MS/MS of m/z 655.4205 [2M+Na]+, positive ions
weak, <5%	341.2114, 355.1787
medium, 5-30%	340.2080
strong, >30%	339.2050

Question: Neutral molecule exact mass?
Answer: 316.2151
Question: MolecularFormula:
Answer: C19H28N2O2
Question: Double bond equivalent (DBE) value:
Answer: 7
Question: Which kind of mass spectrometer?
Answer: Bruker timsTOF Pro 2
Question: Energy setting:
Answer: 40 eV
Question: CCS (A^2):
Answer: 245.9
